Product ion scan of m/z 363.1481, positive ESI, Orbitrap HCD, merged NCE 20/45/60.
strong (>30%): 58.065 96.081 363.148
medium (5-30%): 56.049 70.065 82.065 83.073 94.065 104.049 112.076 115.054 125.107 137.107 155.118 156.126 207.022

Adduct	[M+H]+
Formula	C17H22N4O3S
Smiles	CN1CCC2OCCN(S(=O)(=O)c3cnn(-c4ccccc4)c3)C2C1
